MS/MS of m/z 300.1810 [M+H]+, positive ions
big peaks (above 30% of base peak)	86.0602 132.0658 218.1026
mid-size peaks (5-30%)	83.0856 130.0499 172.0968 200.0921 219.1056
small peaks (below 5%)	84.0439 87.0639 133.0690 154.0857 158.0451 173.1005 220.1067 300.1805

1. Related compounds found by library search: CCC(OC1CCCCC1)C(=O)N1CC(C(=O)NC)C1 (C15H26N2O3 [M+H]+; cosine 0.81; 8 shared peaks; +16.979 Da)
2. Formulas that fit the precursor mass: C15H25NO5 (+1.5 ppm), C13H27F2NO2S (+2.2 ppm), C15H26ClN3O (-9.1 ppm); 17 CHNOPSFCl formulas within 10 ppm
3. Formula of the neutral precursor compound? C15H25NO5
4. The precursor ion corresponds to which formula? C15H26NO5+
5. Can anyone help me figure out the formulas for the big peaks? 218.1026 C9H16NO5+; 172.0968 C8H14NO3+; 132.0658 C5H10NO3+; 130.0499 C5H8NO3+; 86.0602 C4H8NO+
6. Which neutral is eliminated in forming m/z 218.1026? C6H10
7. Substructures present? carboxylic acid, amide, morpholine
8. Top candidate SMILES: CCC(OC1CCCCC1)C(=O)N1CCOC(C(=O)O)C1
9. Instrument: Bruker timsTOF Pro 2
10. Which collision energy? stepped 20/40/60 eV
11. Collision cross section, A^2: 169.8
